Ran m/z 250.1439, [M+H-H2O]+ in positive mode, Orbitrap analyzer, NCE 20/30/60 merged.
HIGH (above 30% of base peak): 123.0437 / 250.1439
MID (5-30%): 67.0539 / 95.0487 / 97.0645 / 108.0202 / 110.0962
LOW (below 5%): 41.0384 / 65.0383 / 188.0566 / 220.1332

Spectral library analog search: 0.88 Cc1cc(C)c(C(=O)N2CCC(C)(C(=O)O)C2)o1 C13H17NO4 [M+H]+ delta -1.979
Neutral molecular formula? C14H21NO4
Structure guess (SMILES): CCc1occc1C(=O)N(C)CC1(O)CCOCC1
